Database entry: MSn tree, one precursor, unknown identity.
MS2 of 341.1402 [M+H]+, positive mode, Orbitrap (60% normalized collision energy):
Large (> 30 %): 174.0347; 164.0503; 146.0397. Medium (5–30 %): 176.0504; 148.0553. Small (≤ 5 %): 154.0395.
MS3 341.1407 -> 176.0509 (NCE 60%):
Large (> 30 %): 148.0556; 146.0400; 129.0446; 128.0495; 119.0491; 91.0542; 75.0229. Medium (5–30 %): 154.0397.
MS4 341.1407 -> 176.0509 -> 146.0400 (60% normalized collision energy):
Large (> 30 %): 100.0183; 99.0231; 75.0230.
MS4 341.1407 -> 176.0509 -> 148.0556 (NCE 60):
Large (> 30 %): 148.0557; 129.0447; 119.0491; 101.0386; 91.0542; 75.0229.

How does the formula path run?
C18H18FN4O2+ -(C8H11N3O)-> C10H7FNO+ -(CH2O)-> C9H5FN+
C18H18FN4O2+ -(C8H11N3O)-> C10H7FNO+ -(CO)-> C9H7FN+
Formula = C18H17FN4O2
Smiles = Cc1nc(C2CCCCN2C(=O)c2cnc3ccc(F)cc3c2)no1
